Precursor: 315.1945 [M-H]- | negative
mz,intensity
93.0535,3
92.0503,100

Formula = C16H24N6O
Precursor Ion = C16H23N6O-
Fragments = 92.0503 C6H6N-
Smiles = CCC(C)(CC)NC(=O)NC(C)c1nnnn1-c1ccccc1
Instrument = Bruker timsTOF Pro 2
Collision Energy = 60 eV
Ccs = 178.6
